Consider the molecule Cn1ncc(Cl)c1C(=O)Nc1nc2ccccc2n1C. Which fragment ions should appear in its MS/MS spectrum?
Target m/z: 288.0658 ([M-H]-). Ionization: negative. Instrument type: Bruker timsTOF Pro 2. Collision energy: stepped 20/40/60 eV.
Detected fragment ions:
72.973:170 87.996:338 115.006:573[C4H4ClN2-] 172.052:30[C9H6N3O-] 288.067:999[C13H11ClN5O-]
